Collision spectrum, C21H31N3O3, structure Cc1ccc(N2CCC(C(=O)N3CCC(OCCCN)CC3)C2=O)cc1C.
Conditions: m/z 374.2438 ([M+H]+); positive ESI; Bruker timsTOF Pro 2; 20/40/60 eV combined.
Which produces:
mz	RelativeIntensity	Ion
84.0814	67	C5H10N+
105.0708	39	C8H9+
146.0611	38	C9H8NO+
159.1501	70	C8H19N2O+
160.1128	22	C11H14N+
188.1081	182	C12H14NO+
216.1029	596	C13H14NO2+
245.1297	61	C14H17N2O2+
299.1762	102	C18H23N2O2+
374.2454	999	C21H32N3O3+
